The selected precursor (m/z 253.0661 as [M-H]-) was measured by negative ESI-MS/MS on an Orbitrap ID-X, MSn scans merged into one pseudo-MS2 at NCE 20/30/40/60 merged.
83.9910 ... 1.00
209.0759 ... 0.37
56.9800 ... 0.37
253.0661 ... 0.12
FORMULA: C11H14N2O3S
FRAGMENTS: 209.0759 C10H13N2OS-, 83.9910 C3H2NS-
GROUPS: carboxylic acid, amide, piperidine, thiazole
SMILES: O=C(O)CC1CCCCN1C(=O)c1cncs1
